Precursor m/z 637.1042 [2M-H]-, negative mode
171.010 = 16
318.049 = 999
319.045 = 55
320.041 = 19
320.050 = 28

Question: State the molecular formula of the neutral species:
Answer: C12H17NO5S2
Question: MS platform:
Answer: Bruker timsTOF Pro 2
Question: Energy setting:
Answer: 20 eV
Question: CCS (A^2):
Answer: 233.2
